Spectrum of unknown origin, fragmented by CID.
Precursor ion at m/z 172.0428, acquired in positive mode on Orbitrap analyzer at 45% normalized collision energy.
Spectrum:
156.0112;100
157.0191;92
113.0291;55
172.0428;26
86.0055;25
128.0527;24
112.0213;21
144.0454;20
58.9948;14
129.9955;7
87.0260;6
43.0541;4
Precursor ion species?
[M+H]+
Suggest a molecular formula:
C7H9NO2S
SMILES:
CC(C)c1ncc(C(=O)O)s1
